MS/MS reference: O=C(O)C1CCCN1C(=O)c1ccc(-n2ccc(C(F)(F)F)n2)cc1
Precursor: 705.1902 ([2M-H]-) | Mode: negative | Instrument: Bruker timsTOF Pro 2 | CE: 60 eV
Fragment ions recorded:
ProductMz	int (%)	label
352.091	20	C16H13F3N3O3-
211.088	14	C13H11N2O-
211.049	100	C10H6F3N2-
144.046	3
135.017	2	C4H2F3N2-
116.051	2	C8H6N-
96.046	4	C5H6NO-
Collision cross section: 249.8
